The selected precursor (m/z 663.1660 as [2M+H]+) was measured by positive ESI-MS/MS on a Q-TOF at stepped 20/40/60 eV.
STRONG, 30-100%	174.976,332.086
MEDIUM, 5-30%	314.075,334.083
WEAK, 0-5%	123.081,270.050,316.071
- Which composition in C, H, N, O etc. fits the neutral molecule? C15H16ClF2NO3
- Which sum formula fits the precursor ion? C30H33Cl2F4N2O6+
- Label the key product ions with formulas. 332.086 C15H17ClF2NO3+; 314.075 C15H15ClF2NO2+; 174.976 C7H2ClF2O+
- Identify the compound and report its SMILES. O=C(O)CC1CCCN(C(=O)c2cc(F)c(F)cc2Cl)CC1
